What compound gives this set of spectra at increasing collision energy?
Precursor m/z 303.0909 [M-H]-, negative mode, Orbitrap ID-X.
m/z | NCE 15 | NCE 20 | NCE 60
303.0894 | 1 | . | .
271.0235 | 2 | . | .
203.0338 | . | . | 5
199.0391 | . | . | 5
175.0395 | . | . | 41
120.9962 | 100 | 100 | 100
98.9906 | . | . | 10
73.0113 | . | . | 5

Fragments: 120.9962 C3H5O3S-
Formula: C13H20O6S
Smiles: CC1CCC(=O)CC(SCC(O)C(=O)O)CCC(=O)O1
Name: 2-hydroxy-3-(10-methyl-2,7-dioxooxecan-5-yl)sulfanylpropanoic acid
